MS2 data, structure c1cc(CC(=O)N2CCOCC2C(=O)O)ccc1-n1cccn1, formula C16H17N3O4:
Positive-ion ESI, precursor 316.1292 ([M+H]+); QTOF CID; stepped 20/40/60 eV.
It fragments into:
77.0393 / 3.3 <C6H5+>,
86.0608 / 22.7 <C4H8NO+>,
90.0470 / 4.0 <C7H6+>,
103.0549 / 6.8 <C8H7+>,
128.0628 / 9.2,
130.0658 / 20.1 <C9H8N+>,
132.0662 / 26.3 <C5H10NO3+>,
157.0767 / 100.0 <C10H9N2+>,
185.0716 / 63.1 <C11H9N2O+>,
203.0824 / 6.6,
270.1247 / 3.5 <C15H16N3O2+>,
316.1300 / 25.1 <C16H18N3O4+>
CCS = 178.5
